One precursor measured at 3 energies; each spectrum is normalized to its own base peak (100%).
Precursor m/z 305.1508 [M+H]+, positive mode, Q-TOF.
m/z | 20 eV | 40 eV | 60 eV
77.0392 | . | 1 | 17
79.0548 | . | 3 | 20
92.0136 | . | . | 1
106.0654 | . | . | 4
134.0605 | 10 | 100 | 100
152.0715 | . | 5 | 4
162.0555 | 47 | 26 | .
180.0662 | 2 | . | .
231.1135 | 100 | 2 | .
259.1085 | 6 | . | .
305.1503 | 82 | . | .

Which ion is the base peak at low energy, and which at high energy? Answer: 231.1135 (C13H15N2O2+) and 134.0605 (C8H8NO+), respectively.
Question: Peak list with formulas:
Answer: 231.1135 C13H15N2O2+; 162.0555 C9H8NO2+; 134.0605 C8H8NO+; 79.0548 C6H7+
Question: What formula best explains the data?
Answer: C16H20N2O4
Question: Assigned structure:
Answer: CCOC(=O)C1CCCN1C(=O)c1cc2c(cn1)OCCC2
Question: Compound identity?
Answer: ethyl 1-{2H,3H,4H-pyrano[2,3-c]pyridine-6-carbonyl}pyrrolidine-2-carboxylate
